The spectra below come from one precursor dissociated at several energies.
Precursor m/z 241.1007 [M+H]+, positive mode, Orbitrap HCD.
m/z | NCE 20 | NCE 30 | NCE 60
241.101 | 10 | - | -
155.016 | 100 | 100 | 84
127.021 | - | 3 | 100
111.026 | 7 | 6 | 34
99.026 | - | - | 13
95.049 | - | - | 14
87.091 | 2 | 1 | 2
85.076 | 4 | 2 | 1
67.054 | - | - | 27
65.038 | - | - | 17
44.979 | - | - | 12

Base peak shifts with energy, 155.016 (C7H7O2S+) first, then 127.021 (C6H7OS+) at the top of the ramp.
fragments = 155.016 C7H7O2S+; 127.021 C6H7OS+; 111.026 C6H7S+; 99.026 C5H7S+; 67.054 C5H7+; 65.038 C5H5+
formula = C11H16N2O2S
smiles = Cc1cc(C(=O)O)sc1CN1CCNCC1
